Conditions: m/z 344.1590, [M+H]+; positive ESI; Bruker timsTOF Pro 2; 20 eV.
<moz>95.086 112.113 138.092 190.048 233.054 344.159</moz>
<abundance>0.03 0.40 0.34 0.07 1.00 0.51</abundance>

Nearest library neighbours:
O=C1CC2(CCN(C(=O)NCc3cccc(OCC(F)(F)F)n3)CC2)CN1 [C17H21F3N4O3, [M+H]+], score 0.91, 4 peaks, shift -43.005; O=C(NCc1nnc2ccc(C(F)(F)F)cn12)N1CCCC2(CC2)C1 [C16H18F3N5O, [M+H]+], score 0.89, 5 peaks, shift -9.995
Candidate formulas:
C18H24ClF2NO (+0.8 ppm), C16H20F3N3O2 (+2.8 ppm), C11H21ClF3N7 (+5.3 ppm), C17H26ClNO4 (-9.7 ppm); 52 CHNOPSFCl formulas within 10 ppm
Empirical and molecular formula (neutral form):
C16H20F3N3O2
Any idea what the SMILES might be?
O=C(NCc1cccc(OCC(F)(F)F)n1)N1CCC2CCCC21
Any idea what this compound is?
rac-(3aR,6aR)-N-{[6-(2,2,2-trifluoroethoxy)pyridin-2-yl]methyl}-octahydrocyclopenta[b]pyrrole-1-carboxamide
